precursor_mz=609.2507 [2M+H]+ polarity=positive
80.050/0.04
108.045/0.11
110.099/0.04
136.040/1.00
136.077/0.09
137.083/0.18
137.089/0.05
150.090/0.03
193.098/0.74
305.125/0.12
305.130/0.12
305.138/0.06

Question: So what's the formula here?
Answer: C16H17FN2O3
Question: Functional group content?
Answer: amide, benzene ring, pyridine, aryl fluoride
Question: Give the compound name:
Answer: N-[2-(2-fluorophenoxy)propyl]-1-methyl-2-oxo-1,2-dihydropyridine-4-carboxamide
Question: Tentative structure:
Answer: c1(F)ccccc1OC(C)CNC(=O)c1ccn(C)c(=O)c1
Question: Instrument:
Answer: Bruker timsTOF Pro 2
Question: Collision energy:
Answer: 60 eV
Question: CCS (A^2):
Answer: 235.3
